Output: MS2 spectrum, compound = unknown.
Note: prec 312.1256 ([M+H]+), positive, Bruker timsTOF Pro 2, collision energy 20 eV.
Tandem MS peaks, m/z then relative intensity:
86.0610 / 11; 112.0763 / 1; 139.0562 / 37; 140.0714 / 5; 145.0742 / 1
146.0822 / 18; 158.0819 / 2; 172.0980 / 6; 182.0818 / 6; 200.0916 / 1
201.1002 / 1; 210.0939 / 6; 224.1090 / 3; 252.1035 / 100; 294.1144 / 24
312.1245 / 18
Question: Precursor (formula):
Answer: C15H19FNO5+
Question: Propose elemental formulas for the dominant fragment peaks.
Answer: 294.1144 C15H17FNO4+, 252.1035 C13H15FNO3+, 146.0822 C6H12NO3+, 139.0562 C8H8FO+, 86.0610 C4H8NO+
Question: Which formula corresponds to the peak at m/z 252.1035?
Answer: C13H15FNO3+
Question: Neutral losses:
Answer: H2O (water) to 294.1144; C2H4O2 (acetic acid) to 252.1035
Question: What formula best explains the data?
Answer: C15H18FNO5
Question: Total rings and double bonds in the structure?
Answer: 7
Question: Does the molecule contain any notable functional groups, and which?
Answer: carboxylic acid; amide; benzene ring; morpholine; aryl fluoride
Question: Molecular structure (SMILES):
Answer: CC(Oc1cccc(F)c1)C(=O)N1CCOCC1CC(=O)O
Question: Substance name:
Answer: 2-{4-[2-(3-fluorophenoxy)propanoyl]morpholin-3-yl}acetic acid
